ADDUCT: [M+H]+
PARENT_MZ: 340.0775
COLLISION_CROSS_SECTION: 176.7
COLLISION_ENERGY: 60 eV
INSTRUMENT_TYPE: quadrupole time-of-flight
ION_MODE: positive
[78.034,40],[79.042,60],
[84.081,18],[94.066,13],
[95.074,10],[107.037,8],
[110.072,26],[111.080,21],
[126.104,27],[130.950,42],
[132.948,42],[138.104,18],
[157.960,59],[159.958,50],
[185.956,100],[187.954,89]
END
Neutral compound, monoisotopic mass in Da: 339.0695
Write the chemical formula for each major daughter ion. 185.956 C6H5BrNO+, 157.960 C5H5BrN+, 126.104 C6H12N3+, 79.042 C5H5N+, 78.034 C5H4N+
Proposed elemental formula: C13H18BrN5O
Which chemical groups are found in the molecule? amide, aryl bromide
Which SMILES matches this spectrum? CC(C)c1nnc(CNC(=O)c2cc(Br)cn2C)n1C
